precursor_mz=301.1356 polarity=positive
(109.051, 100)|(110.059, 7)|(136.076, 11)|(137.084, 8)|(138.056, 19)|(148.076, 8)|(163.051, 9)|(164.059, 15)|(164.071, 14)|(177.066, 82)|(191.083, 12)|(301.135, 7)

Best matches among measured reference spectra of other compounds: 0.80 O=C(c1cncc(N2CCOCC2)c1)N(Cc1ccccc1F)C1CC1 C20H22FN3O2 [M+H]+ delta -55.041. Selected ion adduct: [M+H]+. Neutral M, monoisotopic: 300.1274. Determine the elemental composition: C17H17FN2O2. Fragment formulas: 191.083 C10H11N2O2+, 177.066 C9H9N2O2+, 164.059 C8H8N2O2+, 163.051 C8H7N2O2+, 138.056 C7H8NO2+, 110.059 C6H8NO+, 109.051 C6H7NO+. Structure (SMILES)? c1cc(F)cc(CN(C(=O)c2ccc(=O)n(C)c2)C2CC2)c1. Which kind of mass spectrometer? Bruker timsTOF Pro 2. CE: 40 eV. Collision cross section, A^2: 174.3.
